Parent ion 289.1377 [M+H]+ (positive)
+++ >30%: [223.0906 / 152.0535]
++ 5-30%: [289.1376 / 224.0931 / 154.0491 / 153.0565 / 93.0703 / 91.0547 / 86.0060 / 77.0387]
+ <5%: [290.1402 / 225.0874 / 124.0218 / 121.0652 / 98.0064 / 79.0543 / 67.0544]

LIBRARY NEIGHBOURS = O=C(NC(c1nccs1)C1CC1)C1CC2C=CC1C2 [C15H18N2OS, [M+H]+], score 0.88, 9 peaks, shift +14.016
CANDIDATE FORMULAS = C16H20N2OS (+2.7 ppm), C15H25ClOS (-3.6 ppm), C18H21ClO (+8.1 ppm); 29 CHNOPSFCl formulas within 10 ppm
FORMULA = C16H20N2OS
FRAGMENTS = 223.0906 C11H15N2OS+, 152.0535 C8H10NS+, 93.0703 C7H9+, 86.0060 C3H4NS+, 77.0387 C6H5+
RDBE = 8
SMILES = O=C(NC1(c2nccs2)CCCC1)C1CC2C=CC1C2
INSTRUMENT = Bruker timsTOF Pro 2
COLLISION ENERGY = 20/40/60 eV combined
CCS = 164.7
